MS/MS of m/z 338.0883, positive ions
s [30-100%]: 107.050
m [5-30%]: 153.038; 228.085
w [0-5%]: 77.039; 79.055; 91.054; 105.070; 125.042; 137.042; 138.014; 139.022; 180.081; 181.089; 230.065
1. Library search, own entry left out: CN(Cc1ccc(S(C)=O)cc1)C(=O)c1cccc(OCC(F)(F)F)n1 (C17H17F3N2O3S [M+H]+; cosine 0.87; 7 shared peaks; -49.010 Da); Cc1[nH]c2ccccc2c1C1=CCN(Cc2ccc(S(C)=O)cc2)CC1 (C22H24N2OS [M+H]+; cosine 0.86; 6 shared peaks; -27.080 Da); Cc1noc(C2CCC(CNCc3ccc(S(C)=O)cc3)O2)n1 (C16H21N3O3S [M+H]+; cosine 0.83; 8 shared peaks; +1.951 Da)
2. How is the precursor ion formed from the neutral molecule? [M+H]+
3. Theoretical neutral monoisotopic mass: 337.0806
4. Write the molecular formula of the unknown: C16H19NO3S2
5. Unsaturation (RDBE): 8
6. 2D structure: CCS(=O)(=O)c1ccccc1NCc1ccc(S(C)=O)cc1
7. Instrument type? Bruker timsTOF Pro 2
8. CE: 40 eV
9. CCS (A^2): 165.1
